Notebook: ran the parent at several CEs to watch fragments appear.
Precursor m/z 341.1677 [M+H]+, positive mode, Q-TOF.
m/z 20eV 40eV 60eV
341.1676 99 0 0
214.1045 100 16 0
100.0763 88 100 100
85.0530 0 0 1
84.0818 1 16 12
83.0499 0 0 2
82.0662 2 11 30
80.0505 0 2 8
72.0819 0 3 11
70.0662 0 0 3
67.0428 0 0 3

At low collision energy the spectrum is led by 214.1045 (C11H14F2NO+); at high energy, 100.0763 (C5H10NO+) takes over.
- List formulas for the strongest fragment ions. 214.1045 C11H14F2NO+, 100.0763 C5H10NO+, 84.0818 C5H10N+, 82.0662 C5H8N+, 72.0819 C4H10N+
- Chemical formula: C17H22F2N2O3
- Output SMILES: CC1OCCNC1C(=O)N1CCC(Oc2ccc(F)cc2F)CC1
